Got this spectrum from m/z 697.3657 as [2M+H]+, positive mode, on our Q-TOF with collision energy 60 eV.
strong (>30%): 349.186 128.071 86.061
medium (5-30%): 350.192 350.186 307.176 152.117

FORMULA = C17H24N4O4
PRECURSOR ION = C34H49N8O8+
FRAGMENTS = 307.176 C15H23N4O3+; 152.117 C8H14N3+; 128.071 C6H10NO2+; 86.061 C4H8NO+
SMILES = c1cc(OC)cc(N2CCN(C(=O)C3CC(O)CN3C(C)=O)CC2)n1
NAME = 1-[(2R,4R)-4-hydroxy-2-[4-(4-methoxypyridin-2-yl)piperazine-1-carbonyl]pyrrolidin-1-yl]ethan-1-one
